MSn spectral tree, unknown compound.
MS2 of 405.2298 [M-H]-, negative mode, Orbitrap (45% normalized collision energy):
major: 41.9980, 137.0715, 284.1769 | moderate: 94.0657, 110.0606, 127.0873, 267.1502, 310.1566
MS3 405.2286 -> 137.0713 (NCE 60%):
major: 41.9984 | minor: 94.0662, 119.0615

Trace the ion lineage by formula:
C24H29N4O2- -(C17H20N2O)-> C7H9N2O-
formula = C24H30N4O2
smiles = c1(CCNC(=O)C2CCCN(C(=O)c3[nH]c(C)cc3C)C2)c[nH]c2ccc(C)cc12
name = 1-(3,5-DIMETHYL-1H-PYRROLE-2-CARBONYL)-N-[2-(5-METHYL-1H-INDOL-3-YL)ETHYL]PIPERIDINE-3-CARBOXAMIDE
